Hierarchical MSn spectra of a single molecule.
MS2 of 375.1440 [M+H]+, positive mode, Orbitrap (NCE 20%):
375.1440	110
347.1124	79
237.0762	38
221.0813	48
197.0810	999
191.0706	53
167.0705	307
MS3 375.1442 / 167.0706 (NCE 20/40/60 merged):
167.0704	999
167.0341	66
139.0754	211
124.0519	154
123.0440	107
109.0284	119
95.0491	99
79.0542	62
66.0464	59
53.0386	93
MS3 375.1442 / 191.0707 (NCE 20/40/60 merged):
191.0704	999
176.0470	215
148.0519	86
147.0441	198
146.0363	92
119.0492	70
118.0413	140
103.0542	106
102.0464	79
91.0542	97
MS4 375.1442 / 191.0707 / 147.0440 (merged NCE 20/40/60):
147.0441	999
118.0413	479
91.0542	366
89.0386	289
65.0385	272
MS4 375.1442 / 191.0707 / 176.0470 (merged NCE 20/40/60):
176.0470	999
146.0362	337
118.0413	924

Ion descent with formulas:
C20H23O7+, minus C11H12O4 gives C9H11O3+
C20H23O7+, minus C9H12O4 gives C11H11O3+, minus C2H4O gives C9H7O2+
C20H23O7+, minus C9H12O4 gives C11H11O3+, minus CH3 gives C10H8O3+
FORMULA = C20H22O7
CLASS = Isoflavonoids / Furanoisoflavonoids
SMILES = COc1cc2c(cc1OC)C1Oc3c(cc(OC)c(OC)c3OC)C1CO2
NAME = 2,3,8,9,10-pentamethoxy-6a,11a-dihydro-6H-[1]benzofuro[3,2-c]chromene
